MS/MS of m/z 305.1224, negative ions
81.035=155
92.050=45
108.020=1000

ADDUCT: [M-H]-
FORMULA: C15H16F2N4O
FRAGMENTS: 108.020 C4H2N3O-, 92.050 C6H6N-, 81.035 C5H5O-
RDBE: 9
SMILES: O=C(Nc1cnn(Cc2ccncc2)c1)C1CCC(F)(F)C1
INSTRUMENT: Bruker timsTOF Pro 2
COLLISION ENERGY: 60 eV
CCS: 177.1
